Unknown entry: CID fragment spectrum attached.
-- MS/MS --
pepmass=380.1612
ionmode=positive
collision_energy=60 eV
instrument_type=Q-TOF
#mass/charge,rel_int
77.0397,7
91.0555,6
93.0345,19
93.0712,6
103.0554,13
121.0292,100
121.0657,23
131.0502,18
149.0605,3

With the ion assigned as [M+H]+, the free molecule has mass 380.1612 - 1.0073 = 379.1539.
A 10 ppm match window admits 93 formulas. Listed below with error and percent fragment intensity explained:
C14H21N9O2S +0.1 ppm, 100%
C18H22FN3O5 -1.1 ppm, 100%
C21H21N3O4 +1.9 ppm, 100%
Fragment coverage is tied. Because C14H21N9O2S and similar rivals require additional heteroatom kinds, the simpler C21H21N3O4 is chosen (+1.9 ppm; RDBE 13).
Product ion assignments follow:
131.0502 C9H7O+, loss of C12H15N3O3
121.0657 C8H9O+, loss of C13H13N3O3
121.0292 C7H5O2+, loss of C14H17N3O2
103.0554 C8H7+, loss of C13H15N3O4
93.0712 C7H9+, loss of C14H13N3O4
93.0345 C6H5O+, loss of C15H17N3O3
91.0555 C7H7+, loss of C14H15N3O4
77.0397 C6H5+, loss of C15H17N3O4; phenyl
ID: CCOc1ccccc1C(=O)N1CCOCC1c1nc(-c2ccccc2)no1  FORMULA: C21H21N3O4
Stereoisomers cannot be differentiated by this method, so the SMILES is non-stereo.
